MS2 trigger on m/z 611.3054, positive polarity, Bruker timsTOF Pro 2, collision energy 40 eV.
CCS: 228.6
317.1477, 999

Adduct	[2M+Na]+
Formula	C15H22N2O4
Fragments	317.1477 C15H22N2NaO4+
